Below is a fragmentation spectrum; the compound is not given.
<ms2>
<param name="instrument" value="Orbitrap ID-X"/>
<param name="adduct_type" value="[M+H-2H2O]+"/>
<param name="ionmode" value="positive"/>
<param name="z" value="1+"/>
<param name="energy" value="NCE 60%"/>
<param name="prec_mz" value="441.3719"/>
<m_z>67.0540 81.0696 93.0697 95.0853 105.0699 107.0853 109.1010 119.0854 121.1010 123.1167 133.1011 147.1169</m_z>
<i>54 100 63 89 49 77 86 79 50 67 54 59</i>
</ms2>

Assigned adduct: [M+H-2H2O]+. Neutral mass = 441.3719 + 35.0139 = 476.3858 Da.
5 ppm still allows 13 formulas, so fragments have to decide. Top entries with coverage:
C30H52O4 -1.7 ppm, 100%
C28H51F3O2 +3.4 ppm, 100%
C26H48N6O2 +3.9 ppm, 100%
Result: C30H52O4 (-1.7 ppm, RDBE 5). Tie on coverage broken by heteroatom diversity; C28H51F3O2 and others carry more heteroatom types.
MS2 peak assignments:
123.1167 C9H15+, loss of C21H34O2
119.0854 C9H11+, loss of C21H38O2
109.1010 C8H13+, loss of C22H36O2
107.0853 C8H11+, loss of C22H38O2
95.0853 C7H11+, loss of C23H38O2
93.0697 C7H9+, loss of C23H40O2
81.0696 C6H9+, loss of C24H40O2
Assign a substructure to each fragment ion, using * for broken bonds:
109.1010 *C(*)(C)CCC=C(C)C
107.0853 *C(*)(C)CCC=C(C)C
81.0696 *CCC=C(C)C
Output: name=Protopanaxatriol; formula=C30H52O4; smiles=CC(C)=CCCC(C)(O)C1CCC2(C)C1C(O)CC1C3(C)CCC(O)C(C)(C)C3C(O)CC12C
npclassifier: Terpenoids / Triterpenoids / Dammarane and Protostane triterpenoids
